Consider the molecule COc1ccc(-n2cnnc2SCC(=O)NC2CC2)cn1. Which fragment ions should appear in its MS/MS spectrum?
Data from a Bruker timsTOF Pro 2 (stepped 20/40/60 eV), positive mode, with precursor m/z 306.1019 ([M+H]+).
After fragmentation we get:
124.010:3%
135.002:3%
152.005:11%
167.028:41%
169.024:3%
177.077:3% (C8H9N4O+)
221.050:15% (C9H9N4OS+)
249.045:100% (C10H9N4O2S+)
251.042:7%
288.091:2% (C13H14N5OS+)
306.102:13% (C13H16N5O2S+)
CCS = 171.9
